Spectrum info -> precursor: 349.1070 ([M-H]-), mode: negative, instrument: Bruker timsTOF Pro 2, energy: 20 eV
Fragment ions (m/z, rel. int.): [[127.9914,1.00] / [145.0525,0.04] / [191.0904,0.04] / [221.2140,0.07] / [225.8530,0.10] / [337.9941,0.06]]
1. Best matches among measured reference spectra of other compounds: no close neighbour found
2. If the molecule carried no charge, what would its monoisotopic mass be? 350.1146
3. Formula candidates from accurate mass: C22H19FOS (+0.6 ppm), C16H19ClN4O3 (-0.8 ppm), C14H26ClF3S2 (+7.5 ppm); 101 CHNOPSFCl formulas within 10 ppm
4. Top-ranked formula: C16H19ClN4O3
5. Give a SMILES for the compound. CC1Cc2c(C(=O)NCCOc3cncc(Cl)c3)n[nH]c2C(C)O1
